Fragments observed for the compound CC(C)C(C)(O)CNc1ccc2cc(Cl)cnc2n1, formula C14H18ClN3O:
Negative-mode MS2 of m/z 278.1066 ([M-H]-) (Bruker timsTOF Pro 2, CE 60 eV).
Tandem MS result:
Minor, up to 5%: m/z 156.0615,190.0161 [C9H5ClN3-],192.0356
Moderate, 5 to 30%: m/z 156.0548 [C9H6N3-],178.0164 [C8H5ClN3-]
Major, over 30%: m/z 129.0447 [C8H5N2-]
Collision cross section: 168.0
